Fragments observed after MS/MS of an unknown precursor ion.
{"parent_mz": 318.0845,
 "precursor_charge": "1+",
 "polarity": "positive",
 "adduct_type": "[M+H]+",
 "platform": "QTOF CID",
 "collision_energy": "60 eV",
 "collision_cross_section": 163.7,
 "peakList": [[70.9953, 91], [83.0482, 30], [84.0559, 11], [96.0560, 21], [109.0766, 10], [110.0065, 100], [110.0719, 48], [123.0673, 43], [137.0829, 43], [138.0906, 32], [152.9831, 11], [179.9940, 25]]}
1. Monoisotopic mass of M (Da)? 317.0769
2. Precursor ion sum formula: C14H16N5S2+
3. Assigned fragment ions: 123.0673 C5H7N4+, 110.0719 C5H8N3+, 110.0065 C5H4NS+
4. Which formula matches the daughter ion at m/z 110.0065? C5H4NS+
5. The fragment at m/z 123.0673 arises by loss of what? C9H9NS2
6. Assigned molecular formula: C14H15N5S2
7. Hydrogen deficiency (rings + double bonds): 10
8. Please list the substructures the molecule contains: tertiary amine, thiophene, thiazole
9. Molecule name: 4-({3-methyl-5H,6H,7H,8H-[1,2,4]triazolo[4,3-a]pyrazin-7-yl}methyl)-2-(thiophen-3-yl)-1,3-thiazole
10. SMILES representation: Cc1nnc2n1CCN(Cc1csc(-c3ccsc3)n1)C2
